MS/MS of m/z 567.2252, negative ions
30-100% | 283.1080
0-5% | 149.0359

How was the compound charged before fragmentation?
[2M-H]-
Formula:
C16H16N2O3
Elemental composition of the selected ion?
C32H31N4O6-
Fragment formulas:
283.1080 C16H15N2O3-
Compound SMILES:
O=C(NCc1cncc(O)c1)C1OCCc2ccccc21
MS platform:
Bruker timsTOF Pro 2
Collision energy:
20 eV
Collision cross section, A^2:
237.9
